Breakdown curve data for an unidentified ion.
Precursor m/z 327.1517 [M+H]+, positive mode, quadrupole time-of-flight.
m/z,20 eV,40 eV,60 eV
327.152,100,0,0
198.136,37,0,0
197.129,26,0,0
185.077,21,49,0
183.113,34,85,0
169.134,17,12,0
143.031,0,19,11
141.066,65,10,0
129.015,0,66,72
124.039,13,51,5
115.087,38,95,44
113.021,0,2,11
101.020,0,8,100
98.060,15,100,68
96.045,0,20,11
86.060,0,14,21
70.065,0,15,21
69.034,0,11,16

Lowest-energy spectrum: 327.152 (C16H21F2N2O3+) on top. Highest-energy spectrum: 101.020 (C5H3F2+) on top.
{"formula": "C16H20F2N2O3", "smiles": "c1cc(OC(C(=O)N2CCC(C(N)=O)C2)C(C)C)c(F)cc1F"}
